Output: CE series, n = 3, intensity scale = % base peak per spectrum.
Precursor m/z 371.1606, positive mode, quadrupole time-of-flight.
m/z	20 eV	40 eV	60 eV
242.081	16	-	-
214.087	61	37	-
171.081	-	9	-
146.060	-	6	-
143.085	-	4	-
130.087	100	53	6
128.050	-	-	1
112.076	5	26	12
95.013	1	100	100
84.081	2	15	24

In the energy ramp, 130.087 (C6H12NO2+) starts as the base peak and 95.013 (C5H3O2+) ends as it.
1. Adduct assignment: [M+H]+
2. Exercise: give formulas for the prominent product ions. 242.081 C14H12NO3+; 214.087 C13H12NO2+; 130.087 C6H12NO2+; 112.076 C6H10NO+; 95.013 C5H3O2+; 84.081 C5H10N+
3. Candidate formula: C20H22N2O5
4. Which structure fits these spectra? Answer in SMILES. C1CC(C(=O)O)CN(C(=O)C(Cc2ccccc2)NC(=O)c2ccco2)C1
